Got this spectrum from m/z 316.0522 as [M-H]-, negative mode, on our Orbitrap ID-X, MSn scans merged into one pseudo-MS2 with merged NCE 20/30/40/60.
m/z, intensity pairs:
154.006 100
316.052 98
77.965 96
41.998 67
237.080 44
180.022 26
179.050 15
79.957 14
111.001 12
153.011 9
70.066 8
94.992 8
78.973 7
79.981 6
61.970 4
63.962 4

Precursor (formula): C12H15ClN3O3S-. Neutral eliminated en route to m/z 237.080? HNO2S. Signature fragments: 41.998 = cyanate. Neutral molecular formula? C12H16ClN3O3S. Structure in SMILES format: NS(=O)(=O)N1CCCN(C(=O)c2ccc(Cl)cc2)CC1.
